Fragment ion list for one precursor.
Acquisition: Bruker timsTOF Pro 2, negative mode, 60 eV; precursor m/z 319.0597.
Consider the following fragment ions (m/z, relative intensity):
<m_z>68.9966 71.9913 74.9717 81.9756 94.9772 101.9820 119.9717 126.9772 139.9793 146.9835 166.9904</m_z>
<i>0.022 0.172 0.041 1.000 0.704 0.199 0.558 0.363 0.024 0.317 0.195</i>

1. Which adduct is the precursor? [M-H]-
2. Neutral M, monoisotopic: 320.0667
3. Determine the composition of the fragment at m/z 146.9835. C4HF2N2S-
4. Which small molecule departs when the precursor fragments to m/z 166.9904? C6H8N4O
5. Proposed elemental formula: C10H11F3N6OS
6. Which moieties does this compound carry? urea; thiazole; trifluoromethyl
7. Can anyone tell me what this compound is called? 3-[(4,5-dimethyl-4H-1,2,4-triazol-3-yl)methyl]-1-[4-(trifluoromethyl)-1,3-thiazol-2-yl]urea
8. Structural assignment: Cc1nnc(CNC(=O)Nc2nc(C(F)(F)F)cs2)n1C
